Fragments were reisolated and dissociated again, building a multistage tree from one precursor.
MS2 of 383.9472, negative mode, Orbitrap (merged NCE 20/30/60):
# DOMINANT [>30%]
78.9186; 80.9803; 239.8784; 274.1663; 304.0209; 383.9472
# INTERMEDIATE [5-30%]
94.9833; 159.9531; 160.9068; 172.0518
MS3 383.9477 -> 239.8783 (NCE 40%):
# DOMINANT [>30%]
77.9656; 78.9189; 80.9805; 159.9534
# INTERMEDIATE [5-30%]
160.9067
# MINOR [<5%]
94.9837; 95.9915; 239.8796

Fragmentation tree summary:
C13H11BrN3O2S2- -(C9H8N2)-> C4H3BrNO2S2-
Question: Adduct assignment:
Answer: [M-H]-
Question: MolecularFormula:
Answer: C13H12BrN3O2S2
Question: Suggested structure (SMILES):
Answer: O=S(=O)(NCCc1c[nH]c2ncccc12)c1ccc(Br)s1
Question: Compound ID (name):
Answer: 5-BROMO-N-(2-{1H-PYRROLO[2,3-B]PYRIDIN-3-YL}ETHYL)THIOPHENE-2-SULFONAMIDE
